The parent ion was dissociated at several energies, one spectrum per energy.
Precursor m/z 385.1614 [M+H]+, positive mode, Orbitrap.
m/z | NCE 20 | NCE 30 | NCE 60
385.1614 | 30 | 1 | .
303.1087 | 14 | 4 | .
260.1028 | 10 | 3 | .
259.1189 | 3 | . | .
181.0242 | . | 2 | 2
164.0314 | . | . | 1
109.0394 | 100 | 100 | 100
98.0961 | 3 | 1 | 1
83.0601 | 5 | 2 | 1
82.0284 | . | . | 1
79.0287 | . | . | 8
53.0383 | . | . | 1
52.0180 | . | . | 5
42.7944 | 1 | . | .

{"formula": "C18H20N6O4", "smiles": "Cn1cc(C(=O)NCC2CCN(C(=O)c3ncoc3-c3ccon3)CC2)cn1"}
